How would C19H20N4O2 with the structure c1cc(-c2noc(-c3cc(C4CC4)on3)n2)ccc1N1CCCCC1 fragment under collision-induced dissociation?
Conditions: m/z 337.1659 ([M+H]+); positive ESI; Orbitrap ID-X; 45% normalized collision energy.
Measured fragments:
{"masses": [69.070,131.060,147.055,154.050,187.123,203.118,281.104,337.166], "heights": [13,16,14,23,12,8,100,30], "ann": ["C5H9+","","C8H7N2O+","","","","C15H13N4O2+","C19H21N4O2+"]}
